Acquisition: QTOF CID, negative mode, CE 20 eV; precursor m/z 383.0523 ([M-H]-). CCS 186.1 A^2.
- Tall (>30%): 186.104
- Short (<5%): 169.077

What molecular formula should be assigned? C18H17BrN4O. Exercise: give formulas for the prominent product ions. 186.104 C11H12N3-, 169.077 C11H9N2-. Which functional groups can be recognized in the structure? urea, benzene ring, imidazole, aryl bromide. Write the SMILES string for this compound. CC(NC(=O)Nc1ccc(Br)cc1)c1nc(-c2ccccc2)c[nH]1.
